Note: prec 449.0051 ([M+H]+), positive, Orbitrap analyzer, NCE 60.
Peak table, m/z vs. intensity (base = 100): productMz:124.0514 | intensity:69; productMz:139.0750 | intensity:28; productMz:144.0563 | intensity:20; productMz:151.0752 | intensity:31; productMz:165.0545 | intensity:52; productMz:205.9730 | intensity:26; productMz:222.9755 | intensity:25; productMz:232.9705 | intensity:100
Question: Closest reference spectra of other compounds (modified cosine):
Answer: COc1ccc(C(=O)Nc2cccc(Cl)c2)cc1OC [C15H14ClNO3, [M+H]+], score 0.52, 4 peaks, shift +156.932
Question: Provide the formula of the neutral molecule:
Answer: C20H17BrO5S
Question: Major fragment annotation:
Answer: 205.9730 C10H7Br+; 165.0545 C9H9O3+; 151.0752 C9H11O2+; 139.0750 C8H11O2+; 124.0514 C7H8O2+
Question: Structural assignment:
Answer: COc1ccc(C(=O)CS(=O)(=O)c2ccc(Br)c3ccccc23)cc1OC
